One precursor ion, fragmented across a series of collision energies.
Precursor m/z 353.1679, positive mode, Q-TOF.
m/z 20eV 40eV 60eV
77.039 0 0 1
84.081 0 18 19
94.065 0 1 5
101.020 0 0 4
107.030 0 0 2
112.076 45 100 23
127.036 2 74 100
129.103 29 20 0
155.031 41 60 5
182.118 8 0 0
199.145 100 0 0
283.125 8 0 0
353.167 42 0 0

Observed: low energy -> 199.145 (C10H19N2O2+) base peak; high energy -> 127.036 (C7H5F2+) base peak.
{"adduct": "[M+H]+", "fragments": "199.145 C10H19N2O2+; 155.031 C8H5F2O+; 129.103 C6H13N2O+; 127.036 C7H5F2+; 112.076 C6H10NO+; 84.081 C5H10N+", "formula": "C18H22F2N2O3", "smiles": "CCCC(=O)N1CCC(C(=O)NC2COc3cc(F)cc(F)c32)CC1"}
